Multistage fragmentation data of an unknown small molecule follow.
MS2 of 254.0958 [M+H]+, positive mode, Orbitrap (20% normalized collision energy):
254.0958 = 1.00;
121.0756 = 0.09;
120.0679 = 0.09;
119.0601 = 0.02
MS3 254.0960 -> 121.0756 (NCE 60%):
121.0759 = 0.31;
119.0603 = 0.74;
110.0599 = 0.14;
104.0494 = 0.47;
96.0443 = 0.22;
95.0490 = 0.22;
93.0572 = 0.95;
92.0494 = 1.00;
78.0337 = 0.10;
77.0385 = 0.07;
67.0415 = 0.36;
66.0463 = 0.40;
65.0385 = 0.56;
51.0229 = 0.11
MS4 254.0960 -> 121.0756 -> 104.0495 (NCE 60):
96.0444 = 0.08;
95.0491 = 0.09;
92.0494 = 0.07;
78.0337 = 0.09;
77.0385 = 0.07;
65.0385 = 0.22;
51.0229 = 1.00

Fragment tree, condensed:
C11H16N3O2S+ -(C4H7NO2S)-> C7H9N2+ -(H3N)-> C7H6N+
From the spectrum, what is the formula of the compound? C11H15N3O2S
What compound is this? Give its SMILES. O=S(=O)(N1CCCC1)N1CCc2cccnc21
